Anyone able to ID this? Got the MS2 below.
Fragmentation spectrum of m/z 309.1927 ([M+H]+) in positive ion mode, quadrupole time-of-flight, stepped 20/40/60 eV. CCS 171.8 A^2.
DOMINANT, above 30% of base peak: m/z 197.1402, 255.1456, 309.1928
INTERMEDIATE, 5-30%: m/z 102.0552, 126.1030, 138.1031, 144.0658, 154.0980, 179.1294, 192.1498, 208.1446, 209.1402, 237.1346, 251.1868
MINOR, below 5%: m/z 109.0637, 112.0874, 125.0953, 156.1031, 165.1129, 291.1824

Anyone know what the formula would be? C15H24N4O3. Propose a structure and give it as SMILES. CCCc1n[nH]c(C2CN(C(=O)COCC3CC3)CCO2)n1.
